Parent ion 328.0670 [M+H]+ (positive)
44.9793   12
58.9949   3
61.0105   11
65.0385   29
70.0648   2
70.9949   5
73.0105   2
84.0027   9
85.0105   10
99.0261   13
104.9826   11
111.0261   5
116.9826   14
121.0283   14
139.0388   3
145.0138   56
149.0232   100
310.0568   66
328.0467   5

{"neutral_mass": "327.0599", "formula": "C14H17NO4S2", "precursor_ion": "C14H18NO4S2+", "rdbe": "7", "smiles": "O=C(NCC1(O)CSCCSC1)c1ccc2c(c1)OCO2", "instrument": "Orbitrap ID-X, MSn scans merged into one pseudo-MS2", "collision_energy": "stepped or merged NCE 15/20/40/60"}
